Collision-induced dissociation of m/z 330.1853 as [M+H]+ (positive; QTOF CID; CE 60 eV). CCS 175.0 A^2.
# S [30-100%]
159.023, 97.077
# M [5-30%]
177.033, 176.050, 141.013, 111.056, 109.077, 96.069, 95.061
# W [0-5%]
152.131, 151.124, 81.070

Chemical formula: C15H27N3O3S. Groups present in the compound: sulfonamide, pyrazole. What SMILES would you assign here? Cc1nn(CC(C)C)c(C)c1S(=O)(=O)NC(C)C1CCOC1.
